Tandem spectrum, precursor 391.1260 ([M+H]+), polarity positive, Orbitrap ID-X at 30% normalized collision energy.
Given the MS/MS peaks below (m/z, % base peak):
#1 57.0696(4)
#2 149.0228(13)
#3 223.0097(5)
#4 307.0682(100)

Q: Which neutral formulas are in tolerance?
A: C11H24Cl2N6O5 (+0.5 ppm), C18H22N4O2S2 (+0.8 ppm), C13H26O11S (-2.2 ppm), C16H26Cl2F2O4 (+2.8 ppm), C26H15FN2O (+4.8 ppm); 76 CHNOPSFCl formulas within 5 ppm
Q: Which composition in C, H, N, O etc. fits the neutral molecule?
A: C18H22N4O2S2
Q: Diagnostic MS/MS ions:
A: 57.0696 = butyl cation
Q: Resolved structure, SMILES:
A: CC(C)CC(=O)Nc1nc2cc3sc(NC(=O)CC(C)C)nc3cc2s1
